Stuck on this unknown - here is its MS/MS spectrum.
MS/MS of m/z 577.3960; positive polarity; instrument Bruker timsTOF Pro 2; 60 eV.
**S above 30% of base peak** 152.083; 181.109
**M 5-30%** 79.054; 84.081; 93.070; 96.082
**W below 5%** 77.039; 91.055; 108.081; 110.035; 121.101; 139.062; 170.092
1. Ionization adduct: [2M+H]+
2. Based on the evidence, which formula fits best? C16H24N4O
3. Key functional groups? amide
4. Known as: 4-(2,3-dicyclopropylazetidine-1-carbonyl)-5-methyl-1-(propan-2-yl)-1H-1,2,3-triazole
5. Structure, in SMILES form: C1(C2C(C3CC3)CN2C(=O)c2nnn(C(C)C)c2C)CC1
